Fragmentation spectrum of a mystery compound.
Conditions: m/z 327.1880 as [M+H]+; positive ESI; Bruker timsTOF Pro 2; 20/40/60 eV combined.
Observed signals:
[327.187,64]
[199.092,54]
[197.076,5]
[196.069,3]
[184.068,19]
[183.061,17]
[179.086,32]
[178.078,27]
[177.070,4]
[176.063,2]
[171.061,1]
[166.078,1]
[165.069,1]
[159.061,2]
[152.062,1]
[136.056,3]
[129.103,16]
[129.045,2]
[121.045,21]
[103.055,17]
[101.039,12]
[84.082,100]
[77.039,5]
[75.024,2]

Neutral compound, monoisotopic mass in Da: 326.1794. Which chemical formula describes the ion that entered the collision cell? C20H24FN2O+. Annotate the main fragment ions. 199.092 C14H12F+; 197.076 C14H10F+; 179.086 C14H11+; 178.078 C14H10+; 177.070 C14H9+; 129.103 C6H13N2O+; 121.045 C8H6F+; 84.082 C5H10N+. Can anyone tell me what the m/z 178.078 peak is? C14H10+. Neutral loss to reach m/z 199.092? C6H12N2O. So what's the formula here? C20H23FN2O. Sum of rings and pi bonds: 10. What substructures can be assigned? amide, tertiary amine, benzene ring, aryl fluoride. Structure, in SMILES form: CN(CC(=O)NC(Cc1ccccc1)c1ccccc1F)C1CC1.
